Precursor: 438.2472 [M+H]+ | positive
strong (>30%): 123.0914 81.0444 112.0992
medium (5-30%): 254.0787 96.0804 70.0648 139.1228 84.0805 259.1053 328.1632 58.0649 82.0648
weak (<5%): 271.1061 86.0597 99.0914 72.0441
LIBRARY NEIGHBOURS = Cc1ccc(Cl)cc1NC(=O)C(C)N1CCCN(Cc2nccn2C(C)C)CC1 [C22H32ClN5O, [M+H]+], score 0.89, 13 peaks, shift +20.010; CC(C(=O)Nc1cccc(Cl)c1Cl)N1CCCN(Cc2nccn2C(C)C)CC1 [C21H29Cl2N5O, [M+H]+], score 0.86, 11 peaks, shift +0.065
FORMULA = C22H30F3N5O
SMILES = CC(C(=O)Nc1ccccc1C(F)(F)F)N1CCCN(Cc2nccn2C(C)C)CC1
INSTRUMENT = Orbitrap ID-X
COLLISION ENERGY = 45% (normalized)
